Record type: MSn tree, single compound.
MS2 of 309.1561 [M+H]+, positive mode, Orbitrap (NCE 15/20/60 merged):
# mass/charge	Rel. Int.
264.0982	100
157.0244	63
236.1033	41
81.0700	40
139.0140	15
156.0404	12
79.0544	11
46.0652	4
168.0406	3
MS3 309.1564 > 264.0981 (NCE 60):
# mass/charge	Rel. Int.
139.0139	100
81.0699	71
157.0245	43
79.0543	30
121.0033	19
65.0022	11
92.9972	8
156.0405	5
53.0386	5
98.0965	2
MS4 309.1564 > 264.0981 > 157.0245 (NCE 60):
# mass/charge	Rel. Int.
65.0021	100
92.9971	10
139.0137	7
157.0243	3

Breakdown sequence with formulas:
C14H21N4O4+ -(C2H7N)-> C12H14N3O4+
Q: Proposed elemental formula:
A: C14H20N4O4
Q: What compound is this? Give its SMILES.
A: CN(C)C(=O)C1(CNC(=O)c2cc(C(=O)O)[nH]n2)CCCC1
